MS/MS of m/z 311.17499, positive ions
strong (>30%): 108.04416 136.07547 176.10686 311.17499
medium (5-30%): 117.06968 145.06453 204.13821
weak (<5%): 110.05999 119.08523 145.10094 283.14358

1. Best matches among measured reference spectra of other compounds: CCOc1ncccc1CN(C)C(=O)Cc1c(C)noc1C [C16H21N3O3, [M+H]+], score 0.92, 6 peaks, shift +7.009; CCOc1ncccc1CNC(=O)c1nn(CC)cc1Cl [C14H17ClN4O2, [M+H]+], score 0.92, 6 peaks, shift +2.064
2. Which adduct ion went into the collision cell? [M+H]+
3. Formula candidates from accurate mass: C9H20F2N8O2 (0.0 ppm), C11H26N4O4S (+0.8 ppm), C19H22N2O2 (-1.3 ppm), C14H22F4N2O (+2.9 ppm), C12H19FN8O (+3.6 ppm); 12 CHNOPSFCl formulas within 5 ppm
4. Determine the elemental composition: C19H22N2O2
5. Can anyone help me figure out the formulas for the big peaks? 176.10686 C11H14NO+, 145.06453 C10H9O+, 136.07547 C8H10NO+, 117.06968 C9H9+, 108.04416 C6H6NO+
6. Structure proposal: CCOc1ncccc1CN(C)C(=O)C1(c2ccccc2)CC1
7. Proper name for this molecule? N-[(2-ETHOXYPYRIDIN-3-YL)METHYL]-N-METHYL-1-PHENYLCYCLOPROPANE-1-CARBOXAMIDE
8. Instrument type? Orbitrap ID-X
9. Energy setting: NCE 20
